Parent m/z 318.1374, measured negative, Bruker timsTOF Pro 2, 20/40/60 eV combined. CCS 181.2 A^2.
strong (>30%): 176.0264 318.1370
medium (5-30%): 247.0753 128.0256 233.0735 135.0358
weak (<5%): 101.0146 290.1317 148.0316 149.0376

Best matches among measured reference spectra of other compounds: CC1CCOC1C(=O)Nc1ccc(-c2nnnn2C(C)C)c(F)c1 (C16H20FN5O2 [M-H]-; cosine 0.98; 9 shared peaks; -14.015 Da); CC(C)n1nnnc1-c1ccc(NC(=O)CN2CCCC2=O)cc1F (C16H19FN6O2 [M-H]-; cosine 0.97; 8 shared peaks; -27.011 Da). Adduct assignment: [M-H]-. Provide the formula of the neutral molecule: C15H18FN5O2. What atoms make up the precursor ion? C15H17FN5O2-. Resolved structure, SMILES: CC(C)n1nnnc1-c1ccc(NC(=O)C2CCCO2)cc1F.
